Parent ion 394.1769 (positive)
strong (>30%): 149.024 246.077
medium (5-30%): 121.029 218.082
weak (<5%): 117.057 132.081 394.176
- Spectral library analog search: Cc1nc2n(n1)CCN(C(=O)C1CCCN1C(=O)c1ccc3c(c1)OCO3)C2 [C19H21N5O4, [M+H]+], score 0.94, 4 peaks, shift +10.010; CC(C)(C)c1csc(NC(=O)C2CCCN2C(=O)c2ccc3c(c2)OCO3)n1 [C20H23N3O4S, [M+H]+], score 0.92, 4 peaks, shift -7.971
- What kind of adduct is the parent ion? [M+H]+
- Elemental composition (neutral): C22H23N3O4
- Parent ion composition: C22H24N3O4+
- Fragment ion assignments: 246.077 C13H12NO4+; 218.082 C12H12NO3+; 149.024 C8H5O3+; 132.081 C9H10N+; 121.029 C7H5O2+
- Elucidated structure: O=C(NCc1ccc2c(c1)CNC2)C1CCCN1C(=O)c1ccc2c(c1)OCO2
- Instrument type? Bruker timsTOF Pro 2
- Collision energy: stepped 20/40/60 eV
- CCS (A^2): 189.3
